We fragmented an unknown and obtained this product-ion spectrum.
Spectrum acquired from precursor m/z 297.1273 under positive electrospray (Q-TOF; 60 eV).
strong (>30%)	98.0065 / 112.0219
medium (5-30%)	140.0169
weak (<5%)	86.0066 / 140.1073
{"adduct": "[M+H]+", "formula": "C14H20N2O3S", "smiles": "O=C(O)CCC1CCCCN1C(=O)CCc1nccs1"}
